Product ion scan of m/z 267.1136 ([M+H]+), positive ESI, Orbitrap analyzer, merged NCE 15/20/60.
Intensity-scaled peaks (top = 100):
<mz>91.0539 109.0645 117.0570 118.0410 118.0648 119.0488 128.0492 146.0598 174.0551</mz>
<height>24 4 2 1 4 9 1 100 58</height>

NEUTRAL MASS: 266.1055
PRECURSOR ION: C16H15N2O2+
FRAGMENTS: 174.0551 C10H8NO2+; 146.0598 C9H8NO+; 119.0488 C8H7O+; 118.0648 C8H8N+; 91.0539 C7H7+
DIAGNOSTIC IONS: 91.0539 = benzyl/tropylium
FORMULA: C16H14N2O2
RDBE: 11
GROUPS: amide, lactam, benzene ring
SMILES: O=C(CN1Cc2ccccc2C1=O)Nc1ccccc1
